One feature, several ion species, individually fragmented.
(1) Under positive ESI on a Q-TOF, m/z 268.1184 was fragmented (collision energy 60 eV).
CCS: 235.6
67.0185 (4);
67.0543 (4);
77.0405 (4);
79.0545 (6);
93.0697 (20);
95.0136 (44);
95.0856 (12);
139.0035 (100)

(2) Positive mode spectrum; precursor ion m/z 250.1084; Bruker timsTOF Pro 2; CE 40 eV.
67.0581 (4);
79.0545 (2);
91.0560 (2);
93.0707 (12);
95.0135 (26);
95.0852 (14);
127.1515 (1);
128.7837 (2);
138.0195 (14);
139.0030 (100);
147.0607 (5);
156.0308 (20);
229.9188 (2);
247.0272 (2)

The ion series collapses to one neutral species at 267.1111 from 268.1184 as [M+H]+, 267.1117 from 250.1084 as [M+H-H2O]+.
{"formula": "C13H17NO5", "fragments": "from the [M+H]+ precursor, 139.0035 C6H3O4+; 95.0856 C7H11+; 95.0136 C5H3O2+; 93.0697 C7H9+; 79.0545 C6H7+", "smiles": "O=C(O)c1ccc(C(=O)NCC2CCCCC2O)o1"}
